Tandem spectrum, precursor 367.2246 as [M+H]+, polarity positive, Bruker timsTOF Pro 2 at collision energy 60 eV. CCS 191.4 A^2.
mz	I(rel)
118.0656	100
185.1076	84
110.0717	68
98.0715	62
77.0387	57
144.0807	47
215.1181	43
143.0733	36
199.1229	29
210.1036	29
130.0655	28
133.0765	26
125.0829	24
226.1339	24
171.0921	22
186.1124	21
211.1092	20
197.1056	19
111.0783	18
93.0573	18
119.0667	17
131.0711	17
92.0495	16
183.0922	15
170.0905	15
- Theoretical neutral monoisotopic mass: 366.2168
- Give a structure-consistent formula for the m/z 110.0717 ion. C5H8N3+
- Seeing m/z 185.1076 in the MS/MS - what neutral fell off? C8H14N4O
- What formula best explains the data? C20H26N6O
- SMILES: CCc1nc(CN2CCOCC2c2c(C)nn(-c3ccccc3)c2C)n[nH]1
